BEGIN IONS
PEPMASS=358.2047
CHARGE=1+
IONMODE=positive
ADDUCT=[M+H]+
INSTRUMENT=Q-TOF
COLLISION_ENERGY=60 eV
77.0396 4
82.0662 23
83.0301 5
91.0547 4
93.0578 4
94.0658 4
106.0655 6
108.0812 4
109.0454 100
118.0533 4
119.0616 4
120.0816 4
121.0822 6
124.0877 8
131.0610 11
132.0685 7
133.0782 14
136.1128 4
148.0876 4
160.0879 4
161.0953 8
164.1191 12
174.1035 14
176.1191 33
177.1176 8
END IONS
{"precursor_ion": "C19H25FN5O+", "fragments": "109.0454 C7H6F+; 108.0812 C7H10N+; 106.0655 C7H8N+; 91.0547 C7H7+; 82.0662 C5H8N+", "diagnostic_ions": "109.0454 = fluorobenzyl, 91.0547 = benzyl/tropylium", "formula": "C19H24FN5O", "rdbe": "10", "groups": "amide, tertiary amine, benzene ring, pyrrolidine, aryl fluoride", "smiles": "CN(C)c1ccc(C2CCCN2CC(=O)NCc2ccccc2F)nn1", "name": "2-{2-[6-(dimethylamino)pyridazin-3-yl]pyrrolidin-1-yl}-N-[(2-fluorophenyl)methyl]acetamide"}
